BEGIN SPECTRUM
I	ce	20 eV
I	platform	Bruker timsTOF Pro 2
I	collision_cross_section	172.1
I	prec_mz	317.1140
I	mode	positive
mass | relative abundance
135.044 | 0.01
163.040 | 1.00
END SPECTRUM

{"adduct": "[M+H]+", "neutral_mass": "316.1059", "formula": "C16H16N2O5", "rdbe": "10", "groups": "ester; amide; imide; methoxy; benzene ring", "smiles": "COC(=O)c1cccc(C(=O)N(C2CC2)C2CC(=O)NC2=O)c1"}
